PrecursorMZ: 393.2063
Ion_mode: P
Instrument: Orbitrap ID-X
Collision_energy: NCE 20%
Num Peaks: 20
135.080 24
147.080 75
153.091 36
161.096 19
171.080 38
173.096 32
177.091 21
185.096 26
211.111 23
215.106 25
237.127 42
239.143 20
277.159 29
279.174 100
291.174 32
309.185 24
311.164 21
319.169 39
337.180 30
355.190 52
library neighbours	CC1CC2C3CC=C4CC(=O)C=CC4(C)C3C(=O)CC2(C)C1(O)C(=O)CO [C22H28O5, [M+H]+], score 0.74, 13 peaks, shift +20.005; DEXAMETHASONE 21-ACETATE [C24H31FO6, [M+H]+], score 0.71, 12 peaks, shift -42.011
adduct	[M+H]+
candidate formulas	C17H29F5O4 (+1.1 ppm), C22H29FO5 (-2.2 ppm), C13H31F2N4O5P (-2.5 ppm), C11H31ClFN8O2P (+2.6 ppm); 39 CHNOPSFCl formulas within 5 ppm
formula	C22H29FO5
precursor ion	C22H30FO5+
class	Lipids and lipid-like molecules > Steroids and steroid derivatives > Hydroxysteroids
smiles	CC1CC2C3CCC4=CC(=O)C=CC4(C)C3(F)C(O)CC2(C)C1(O)C(=O)CO
